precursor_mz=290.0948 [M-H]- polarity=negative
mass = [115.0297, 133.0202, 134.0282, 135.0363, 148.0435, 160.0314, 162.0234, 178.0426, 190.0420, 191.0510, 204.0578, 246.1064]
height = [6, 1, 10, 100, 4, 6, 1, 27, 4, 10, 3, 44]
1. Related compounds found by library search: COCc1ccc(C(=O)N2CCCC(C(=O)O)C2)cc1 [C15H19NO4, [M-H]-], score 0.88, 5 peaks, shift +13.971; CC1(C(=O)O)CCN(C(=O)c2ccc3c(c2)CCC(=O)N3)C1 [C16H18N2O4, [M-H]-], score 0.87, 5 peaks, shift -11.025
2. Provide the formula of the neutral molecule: C14H14FN3O3
3. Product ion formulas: 246.1064 C13H13FN3O-, 178.0426 C8H5FN3O-, 135.0363 C7H4FN2-
4. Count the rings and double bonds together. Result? 9
5. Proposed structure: O=C(O)C1CCCN(C(=O)c2cc(F)cc3[nH]cnc23)C1
6. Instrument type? Bruker timsTOF Pro 2
7. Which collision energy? 40 eV
8. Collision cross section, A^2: 161.7
